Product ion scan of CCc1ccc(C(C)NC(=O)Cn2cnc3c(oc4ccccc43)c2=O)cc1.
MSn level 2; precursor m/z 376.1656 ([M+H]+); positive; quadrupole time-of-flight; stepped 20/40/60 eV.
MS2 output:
+ [up to 5%]	91.055 [C7H7+]	199.051 [C11H7N2O2+]
++ [5 to 30%]	105.070 [C8H9+]	227.046 [C12H7N2O3+]	244.073 [C12H10N3O3+]
+++ [over 30%]	133.102 [C10H13+]	187.051 [C10H7N2O2+]	376.166 [C22H22N3O3+]
